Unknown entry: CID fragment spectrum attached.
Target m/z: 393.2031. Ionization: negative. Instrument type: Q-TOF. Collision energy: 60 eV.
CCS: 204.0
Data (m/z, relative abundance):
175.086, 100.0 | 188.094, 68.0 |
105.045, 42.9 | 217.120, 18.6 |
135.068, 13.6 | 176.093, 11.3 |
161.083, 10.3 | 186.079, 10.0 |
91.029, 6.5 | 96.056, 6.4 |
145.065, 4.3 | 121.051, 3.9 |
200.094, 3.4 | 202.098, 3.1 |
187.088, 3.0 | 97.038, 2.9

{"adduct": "[M-H]-", "formula": "C21H26N6O2", "smiles": "[nH]1c(CC)nnc1C1CN(C(=O)CCCc2ccc(OC)cc2)Cc2c[nH]nc21"}
